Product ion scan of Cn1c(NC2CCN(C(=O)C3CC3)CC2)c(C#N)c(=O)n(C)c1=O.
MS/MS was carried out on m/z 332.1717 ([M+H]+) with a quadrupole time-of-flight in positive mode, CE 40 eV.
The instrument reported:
# m/e  Height  ion
181.073  1000  C7H9N4O2+
84.081  746  C5H10N+
264.146  116  C12H18N5O2+
152.107  86  C9H14NO+
110.061  77  C6H8NO+
69.034  55  C4H5O+
124.113  29  C8H14N+
249.100  27
192.079  25
82.066  25  C5H8N+
CCS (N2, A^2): 176.3
